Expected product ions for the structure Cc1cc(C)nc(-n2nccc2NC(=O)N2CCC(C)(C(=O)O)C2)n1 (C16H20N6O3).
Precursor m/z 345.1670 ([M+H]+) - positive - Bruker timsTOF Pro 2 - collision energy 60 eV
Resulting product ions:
abundant [>30%]: 107.0609 [C6H7N2+]	160.0875	216.0886 [C10H10N5O+]
less abundant [5-30%]: 66.0343 [C4H4N+]	67.0299 [C3H3N2+]	80.0501 [C5H6N+]	82.0657 [C5H8N+]	84.0814 [C5H10N+]	110.0357 [C4H4N3O+]	123.0796	133.0766	145.0766	146.0789	173.0828 [C9H9N4+]	190.1099 [C9H12N5+]
